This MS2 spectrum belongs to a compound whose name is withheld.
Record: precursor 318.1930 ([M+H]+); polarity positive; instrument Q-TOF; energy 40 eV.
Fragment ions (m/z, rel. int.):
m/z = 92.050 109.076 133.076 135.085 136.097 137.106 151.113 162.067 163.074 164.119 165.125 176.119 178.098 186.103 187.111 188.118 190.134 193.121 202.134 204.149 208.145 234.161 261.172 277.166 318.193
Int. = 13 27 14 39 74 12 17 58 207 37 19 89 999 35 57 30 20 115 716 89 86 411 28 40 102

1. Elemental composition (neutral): C16H23N5O2
2. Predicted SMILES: c1c(C)nc(C(C)C)nc1N1CC(OC)CC1c1nnc(C)o1
